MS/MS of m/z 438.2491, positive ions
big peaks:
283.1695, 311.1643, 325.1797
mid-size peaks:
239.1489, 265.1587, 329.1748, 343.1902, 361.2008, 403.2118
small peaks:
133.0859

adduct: [M+NH4]+
neutral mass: 420.2148
candidate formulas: C23H32O7 (+1.1 ppm), C17H33N4O6P (+3.6 ppm), C20H24N10O (+4.3 ppm), C12H25F5N10O (+4.7 ppm); 55 CHNOPSFCl formulas within 5 ppm
formula: C23H32O7
smiles: COC(=O)C1(C)CCC(O)C2(C)c3cc(O)c(C(C)C)cc3C(O)C(OC(C)=O)C12
instrument: Orbitrap ID-X
collision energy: NCE 20
